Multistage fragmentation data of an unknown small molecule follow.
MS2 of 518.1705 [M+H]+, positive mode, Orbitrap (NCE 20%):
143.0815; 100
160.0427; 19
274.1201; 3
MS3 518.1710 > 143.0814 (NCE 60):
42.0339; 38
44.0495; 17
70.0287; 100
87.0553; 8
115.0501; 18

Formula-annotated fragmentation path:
C23H28N5O7S+ -(C17H17N3O5S)-> C6H11N2O2+
Write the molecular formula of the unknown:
C23H27N5O7S
So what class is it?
Amino acids, peptides, and analogues
Write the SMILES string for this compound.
CCN1CCN(C(=O)NC(C(=O)NC2C(=O)N3C2SC(C)(C)C3C(=O)O)c2ccccc2)C(=O)C1=O
Name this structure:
piperacillin
